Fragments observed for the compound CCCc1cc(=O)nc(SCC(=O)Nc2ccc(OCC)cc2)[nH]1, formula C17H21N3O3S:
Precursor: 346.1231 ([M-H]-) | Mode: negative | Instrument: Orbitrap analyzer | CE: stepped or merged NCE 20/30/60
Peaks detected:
[57.9753, 15] CNS-, [132.0326, 20], [135.0562, 8] C7H7N2O-, [169.0439, 6] C7H9N2OS-, [183.0595, 7] C8H11N2OS-, [243.1013, 43], [272.1401, 100], [346.1230, 14] C17H20N3O3S-
